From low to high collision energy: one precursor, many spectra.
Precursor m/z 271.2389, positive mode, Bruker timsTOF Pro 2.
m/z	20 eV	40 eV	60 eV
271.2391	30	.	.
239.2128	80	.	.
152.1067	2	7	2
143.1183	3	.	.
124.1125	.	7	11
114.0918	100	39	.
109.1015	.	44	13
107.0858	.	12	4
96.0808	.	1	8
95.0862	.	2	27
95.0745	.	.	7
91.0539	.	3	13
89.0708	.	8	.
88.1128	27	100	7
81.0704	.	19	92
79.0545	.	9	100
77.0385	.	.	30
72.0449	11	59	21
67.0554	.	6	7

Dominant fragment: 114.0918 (C6H12NO+) at low energy, 79.0545 (C6H7+) at high energy.
Which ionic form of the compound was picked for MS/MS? [M+H]+
Write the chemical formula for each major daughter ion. 239.2128 C14H27N2O+; 124.1125 C8H14N+; 114.0918 C6H12NO+; 109.1015 C8H13+; 107.0858 C8H11+; 95.0862 C7H11+; 91.0539 C7H7+; 88.1128 C5H14N+
Which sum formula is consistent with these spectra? C15H30N2O2
Which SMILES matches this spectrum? N(CC)(C(=O)NCCC1CCC(OC)CC1)C(C)C
